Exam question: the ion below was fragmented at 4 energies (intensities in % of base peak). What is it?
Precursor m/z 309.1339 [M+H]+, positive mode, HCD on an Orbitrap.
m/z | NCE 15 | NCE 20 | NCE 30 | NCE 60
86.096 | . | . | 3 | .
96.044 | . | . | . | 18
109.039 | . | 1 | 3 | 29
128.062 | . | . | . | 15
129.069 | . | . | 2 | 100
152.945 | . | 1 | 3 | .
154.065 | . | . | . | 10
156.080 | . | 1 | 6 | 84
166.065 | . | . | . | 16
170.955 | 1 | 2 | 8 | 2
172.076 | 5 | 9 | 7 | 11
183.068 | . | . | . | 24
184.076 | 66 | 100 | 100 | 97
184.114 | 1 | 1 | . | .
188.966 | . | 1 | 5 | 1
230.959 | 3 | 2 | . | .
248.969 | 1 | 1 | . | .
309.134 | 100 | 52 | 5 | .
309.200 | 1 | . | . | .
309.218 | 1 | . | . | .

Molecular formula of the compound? C17H16N4O2. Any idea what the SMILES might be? Cn1nccc1C(=O)NCc1cccnc1Oc1ccccc1. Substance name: 1-METHYL-N-[(2-PHENOXYPYRIDIN-3-YL)METHYL]-1H-PYRAZOLE-5-CARBOXAMIDE.
